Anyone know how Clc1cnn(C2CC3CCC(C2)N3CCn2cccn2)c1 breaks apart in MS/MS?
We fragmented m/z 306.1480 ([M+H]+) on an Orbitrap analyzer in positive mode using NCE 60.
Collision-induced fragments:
HIGH [> 30 %]: 93.0695 [C7H9+], 136.1117 [C9H14N+]
MID [5–30 %]: 56.0491, 67.0538 [C5H7+], 91.0538 [C7H7+], 94.0647 [C6H8N+], 238.1106 [C12H17ClN3+]
LOW [≤ 5 %]: 44.0493 [C2H6N+], 80.0490 [C5H6N+], 95.0599 [C5H7N2+], 108.0804 [C7H10N+]
